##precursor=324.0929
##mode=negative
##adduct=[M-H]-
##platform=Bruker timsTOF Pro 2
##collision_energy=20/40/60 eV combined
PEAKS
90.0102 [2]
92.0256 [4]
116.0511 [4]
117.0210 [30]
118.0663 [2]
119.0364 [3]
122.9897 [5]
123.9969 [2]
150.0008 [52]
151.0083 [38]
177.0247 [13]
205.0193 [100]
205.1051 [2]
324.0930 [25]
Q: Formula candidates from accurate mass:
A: C17H21Cl2NO (+0.5 ppm), C16H15N5OS (+1.4 ppm), C12H21ClFN3O2S (-7.8 ppm); 59 CHNOPSFCl formulas within 10 ppm
Q: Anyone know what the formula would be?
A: C16H15N5OS
Q: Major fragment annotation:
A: 205.0193 C8H5N4OS-; 177.0247 C7H5N4S-; 151.0083 C5H3N4S-; 117.0210 C5HN4-; 116.0511 C8H6N-
Q: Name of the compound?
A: 1-(2,3-dihydro-1H-indol-1-yl)-2-(9H-purin-6-ylsulfanyl)propan-1-one
Q: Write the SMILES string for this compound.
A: CC(Sc1ncnc2[nH]cnc12)C(=O)N1CCc2ccccc21
